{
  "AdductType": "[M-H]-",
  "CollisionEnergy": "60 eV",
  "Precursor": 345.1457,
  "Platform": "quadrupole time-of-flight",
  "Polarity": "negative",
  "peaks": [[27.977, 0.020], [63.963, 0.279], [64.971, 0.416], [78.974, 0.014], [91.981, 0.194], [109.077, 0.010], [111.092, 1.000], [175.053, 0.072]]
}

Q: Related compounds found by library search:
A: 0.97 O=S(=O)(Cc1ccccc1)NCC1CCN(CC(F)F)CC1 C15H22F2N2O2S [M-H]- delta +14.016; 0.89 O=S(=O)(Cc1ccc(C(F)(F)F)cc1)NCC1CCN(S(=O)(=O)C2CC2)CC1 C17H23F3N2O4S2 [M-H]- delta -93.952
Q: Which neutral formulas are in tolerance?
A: C16H24F2N2O2S (+0.9 ppm), C11H22N8O3S (-1.7 ppm), C16H27O6P (-4.5 ppm), C13H28F2N2O2S2 (-8.8 ppm); 68 CHNOPSFCl formulas within 10 ppm
Q: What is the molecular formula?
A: C16H24F2N2O2S
Q: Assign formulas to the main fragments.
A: 175.053 C6H11N2O2S-, 111.092 C6H11N2-, 91.981 CH2NO2S-, 64.971 HO2S-, 63.963 O2S-
Q: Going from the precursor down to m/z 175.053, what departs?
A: C10H12F2
Q: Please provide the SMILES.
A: Cc1cccc(CS(=O)(=O)NCC2CCN(CC(F)F)CC2)c1
